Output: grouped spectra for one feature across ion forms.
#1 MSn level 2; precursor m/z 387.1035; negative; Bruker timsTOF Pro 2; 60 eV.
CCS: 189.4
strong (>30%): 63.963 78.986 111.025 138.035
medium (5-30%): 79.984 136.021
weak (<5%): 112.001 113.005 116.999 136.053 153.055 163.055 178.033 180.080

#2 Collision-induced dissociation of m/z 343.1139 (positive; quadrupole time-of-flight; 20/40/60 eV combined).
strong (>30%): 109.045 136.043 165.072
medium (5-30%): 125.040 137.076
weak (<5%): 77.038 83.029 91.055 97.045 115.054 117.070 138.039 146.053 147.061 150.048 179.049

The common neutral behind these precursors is 342.1053 from 387.1035 as [M+HCOO]-, 342.1066 from 343.1139 as [M+H]+.
Which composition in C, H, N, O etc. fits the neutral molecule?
C15H19FN2O4S
Main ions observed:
from the [M+H]+ precursor, 165.072 C10H10FO+; 137.076 C9H10F+; 136.043 C4H10NO2S+; 125.040 C7H6FO+; 109.045 C7H6F+
Annotated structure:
O=C(NC1CCS(=O)(=O)C1)NC1CCCOc2ccc(F)cc21
Record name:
3-(1,1-dioxo-1lambda6-thiolan-3-yl)-1-(7-fluoro-2,3,4,5-tetrahydro-1-benzoxepin-5-yl)urea
